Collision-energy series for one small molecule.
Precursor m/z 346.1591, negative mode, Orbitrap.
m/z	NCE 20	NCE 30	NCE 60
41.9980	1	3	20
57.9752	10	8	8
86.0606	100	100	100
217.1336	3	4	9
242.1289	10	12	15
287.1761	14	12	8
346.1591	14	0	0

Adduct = [M-H]-
Formula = C18H25N3O2S
Smiles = CC(C)C(=O)NC(=S)Nc1ccc(C(=O)N2CCCCCC2)cc1
